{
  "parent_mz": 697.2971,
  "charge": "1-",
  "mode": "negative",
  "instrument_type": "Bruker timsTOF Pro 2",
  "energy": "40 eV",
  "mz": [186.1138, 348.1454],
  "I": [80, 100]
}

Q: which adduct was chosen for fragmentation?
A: [2M-H]-
Q: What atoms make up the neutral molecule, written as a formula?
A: C18H23NO6
Q: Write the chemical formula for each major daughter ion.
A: 348.1454 C18H22NO6-, 186.1138 C9H16NO3-
Q: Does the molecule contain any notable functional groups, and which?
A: carboxylic acid, amide, benzene ring
Q: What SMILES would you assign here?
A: CCOC1CC(NC(=O)Cc2ccc3c(c2)OCO3)(C(=O)O)C1(C)C
